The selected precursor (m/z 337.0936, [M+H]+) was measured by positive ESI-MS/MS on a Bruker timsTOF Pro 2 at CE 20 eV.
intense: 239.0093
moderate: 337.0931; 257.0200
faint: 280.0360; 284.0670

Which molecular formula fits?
C15H14F2N4OS
Compute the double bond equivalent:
10
Structural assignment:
CCN(CCC#N)C(=O)c1csc(Nc2cc(F)cc(F)c2)n1
Identify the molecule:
N-(2-cyanoethyl)-2-[(3,5-difluorophenyl)amino]-N-ethyl-1,3-thiazole-4-carboxamide
